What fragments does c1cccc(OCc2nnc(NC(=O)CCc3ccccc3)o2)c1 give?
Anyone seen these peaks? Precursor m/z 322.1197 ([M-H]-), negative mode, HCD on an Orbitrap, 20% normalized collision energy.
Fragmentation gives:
41.998   43%
93.034   85%
97.028   3%
120.045   3%
131.037   4%
133.029   2%
148.076   26%
173.071   23%
190.061   100%
229.085   26%
322.119   14%
